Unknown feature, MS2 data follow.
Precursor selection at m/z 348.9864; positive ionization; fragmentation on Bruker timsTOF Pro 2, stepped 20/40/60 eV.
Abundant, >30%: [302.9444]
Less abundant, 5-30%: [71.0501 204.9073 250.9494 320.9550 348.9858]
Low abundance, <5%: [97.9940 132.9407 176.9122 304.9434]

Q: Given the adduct [M+H]+, what is the neutral mass? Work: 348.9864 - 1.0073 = 347.9791 Da.
The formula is C11H13BrN2O4S (+3.4 ppm, RDBE 6).
Can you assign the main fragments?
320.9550 C9H10BrN2O4S+, loss of ethylene (C2H4)
302.9444 C9H8BrN2O3S+, loss of ethanol (C2H6O)
250.9494 C6H8BrN2O2S+, loss of C5H6O2
204.9073 C4H2BrN2OS+, loss of C7H12O3
176.9122 C3H2BrN2S+, loss of C8H12O4
71.0501 C4H7O+, loss of C7H7BrN2O3S
Structural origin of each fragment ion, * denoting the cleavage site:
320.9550 *OC(=O)c1nc(NC(=O)C2CCCO2)sc1Br
302.9444 *C(=O)c1nc(NC(=O)C2CCCO2)sc1Br
250.9494 *Nc1nc(C(=O)OCC)c(Br)s1
176.9122 *Nc1nc(*)c(Br)s1
Solution: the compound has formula C11H13BrN2O4S and SMILES c1(Br)sc(NC(=O)C2CCCO2)nc1C(=O)OCC.
